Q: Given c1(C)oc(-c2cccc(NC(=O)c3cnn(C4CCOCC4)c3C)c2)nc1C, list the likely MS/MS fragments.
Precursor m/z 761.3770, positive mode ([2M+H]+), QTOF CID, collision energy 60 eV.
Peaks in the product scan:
[381.1918 100]
[297.1355 49]
[193.0974 9]
[273.1715 3]
Collision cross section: 283.7
